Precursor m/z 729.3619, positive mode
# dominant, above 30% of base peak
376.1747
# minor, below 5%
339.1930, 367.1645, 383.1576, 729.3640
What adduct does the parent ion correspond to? [2M+Na]+
Give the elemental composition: C19H23N5O2
Instrument: Bruker timsTOF Pro 2
CE: 20/40/60 eV combined
CCS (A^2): 260.3
